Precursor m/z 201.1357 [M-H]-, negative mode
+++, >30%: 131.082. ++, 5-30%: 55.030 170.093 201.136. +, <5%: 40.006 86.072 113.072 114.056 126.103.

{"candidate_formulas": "C8H18N4O2 (0.0 ppm)", "formula": "C8H18N4O2", "precursor_ion": "C8H17N4O2-", "fragments": "170.093 C7H12N3O2-; 131.082 C5H11N2O2-; 55.030 C2H3N2-", "neutral_losses": "CH5N (methylamine) to 170.093", "class": "Amino acids, peptides, and analogues", "name": "Symmetric dimethylarginine", "smiles": "CN=C(NC)NCCCC(N)C(=O)O", "instrument": "Orbitrap ID-X", "collision_energy": "stepped or merged NCE 20/30/60"}
